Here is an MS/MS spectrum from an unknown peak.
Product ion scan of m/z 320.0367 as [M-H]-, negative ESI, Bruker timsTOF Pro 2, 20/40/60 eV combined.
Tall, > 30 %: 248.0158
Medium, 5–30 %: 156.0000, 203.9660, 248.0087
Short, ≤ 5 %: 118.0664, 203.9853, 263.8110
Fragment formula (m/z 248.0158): C9H11ClNO3S-. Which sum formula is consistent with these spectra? C12H16ClNO5S. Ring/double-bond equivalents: 5. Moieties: carboxylic acid, methoxy, sulfonamide, benzene ring, aryl chloride. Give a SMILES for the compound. COc1cc(C)c(S(=O)(=O)N(C)CCC(=O)O)cc1Cl.
